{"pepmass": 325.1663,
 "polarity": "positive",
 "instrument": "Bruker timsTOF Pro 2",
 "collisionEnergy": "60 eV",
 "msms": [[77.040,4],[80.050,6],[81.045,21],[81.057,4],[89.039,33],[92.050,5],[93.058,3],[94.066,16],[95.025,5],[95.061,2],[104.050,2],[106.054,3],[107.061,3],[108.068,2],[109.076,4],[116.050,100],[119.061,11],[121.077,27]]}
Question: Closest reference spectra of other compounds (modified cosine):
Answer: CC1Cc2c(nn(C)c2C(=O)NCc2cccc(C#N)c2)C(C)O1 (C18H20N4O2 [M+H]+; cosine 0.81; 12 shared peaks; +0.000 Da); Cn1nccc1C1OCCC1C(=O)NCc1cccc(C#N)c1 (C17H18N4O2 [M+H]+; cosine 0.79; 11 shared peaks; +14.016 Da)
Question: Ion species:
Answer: [M+H]+
Question: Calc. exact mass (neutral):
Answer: 324.1586
Question: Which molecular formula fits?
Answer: C18H20N4O2
Question: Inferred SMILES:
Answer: CCn1nccc1C1OCCC1C(=O)NCc1cccc(C#N)c1
Question: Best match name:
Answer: (2R,3R)-N-[(3-cyanophenyl)methyl]-2-(1-ethyl-1H-pyrazol-5-yl)oxolane-3-carboxamide
